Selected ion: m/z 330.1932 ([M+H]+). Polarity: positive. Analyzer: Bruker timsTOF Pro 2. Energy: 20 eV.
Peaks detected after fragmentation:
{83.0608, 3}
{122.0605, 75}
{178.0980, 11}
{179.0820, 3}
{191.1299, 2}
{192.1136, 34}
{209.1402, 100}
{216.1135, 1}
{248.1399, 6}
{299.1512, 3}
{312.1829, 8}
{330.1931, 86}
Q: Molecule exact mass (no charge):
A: 329.1852
Q: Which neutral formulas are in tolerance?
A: C17H23N5O2 (+2.3 ppm), C15H28N3O3P (-2.7 ppm), C9H27N7O4S (+4.3 ppm), C13H29ClFN3O3 (-6.8 ppm); 27 CHNOPSFCl formulas within 10 ppm
Q: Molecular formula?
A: C17H23N5O2
Q: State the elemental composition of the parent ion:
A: C17H24N5O2+
Q: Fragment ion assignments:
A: 209.1402 C10H17N4O+, 192.1136 C10H14N3O+, 122.0605 C7H8NO+
Q: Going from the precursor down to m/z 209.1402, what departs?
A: C7H7NO
Q: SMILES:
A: CCc1[nH]ccc1C(=O)NC1CCC(=O)N(C)C1c1nccn1C
